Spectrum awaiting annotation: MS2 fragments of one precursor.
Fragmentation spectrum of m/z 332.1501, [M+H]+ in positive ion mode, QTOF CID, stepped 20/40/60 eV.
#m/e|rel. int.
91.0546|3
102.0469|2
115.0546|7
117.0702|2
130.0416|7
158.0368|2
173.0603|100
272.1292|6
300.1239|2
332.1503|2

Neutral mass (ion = [M+H]+): 332.1501 - 1.0073 = 331.1428 Da.
There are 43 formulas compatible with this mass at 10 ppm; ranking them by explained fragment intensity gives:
C18H21NO5 +2.6 ppm, 100%
C16H18FN5O2 -4.9 ppm, 94%
C17H22N3O2P -6.5 ppm, 94%
C8H20ClF2N9O -5.8 ppm, 86%
In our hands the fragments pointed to C18H21NO5: +2.6 ppm, RDBE 9.
Proposed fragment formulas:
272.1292 C16H18NO3+, loss of C2H4O2
173.0603 C11H9O2+, loss of C7H13NO3
130.0416 C9H6O+, loss of C9H16NO4
115.0546 C9H7+, loss of C9H15NO5
91.0546 C7H7+, loss of C11H15NO5; benzyl/tropylium
Rough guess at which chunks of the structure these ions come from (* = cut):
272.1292 *C1(NC(=O)c2coc3ccc(CC)cc23)CCOCC1
173.0603 *C(=O)c1coc2ccc(CC)cc12
130.0416 *Cc1ccc2occ(*)c2c1
Thus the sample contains methyl 4-(5-ethyl-1-benzofuran-3-amido)oxane-4-carboxylate (C18H21NO5), drawn as CCc1ccc2occ(C(=O)NC3(C(=O)OC)CCOCC3)c2c1.
